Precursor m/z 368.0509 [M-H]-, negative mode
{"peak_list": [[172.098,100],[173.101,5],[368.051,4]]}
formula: C16H20BrNO4
precursor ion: C16H19BrNO4-
fragments: 172.098 C8H14NO3-
smiles: O=C(O)CCN(C(=O)Cc1ccccc1Br)C1CCOCC1
instrument: Bruker timsTOF Pro 2
collision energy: 20 eV
ccs: 182.0
